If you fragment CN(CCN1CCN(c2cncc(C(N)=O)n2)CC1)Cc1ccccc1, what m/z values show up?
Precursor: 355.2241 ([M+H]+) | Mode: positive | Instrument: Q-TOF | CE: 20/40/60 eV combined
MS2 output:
91.055 / 59
105.070 / 3
119.061 / 5
120.058 / 2
134.073 / 2
135.092 / 2
146.072 / 4
148.113 / 57
160.077 / 7
165.078 / 7
189.114 / 20
191.094 / 60
205.097 / 2
234.136 / 100
355.225 / 79
Ion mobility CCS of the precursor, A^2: 178.0
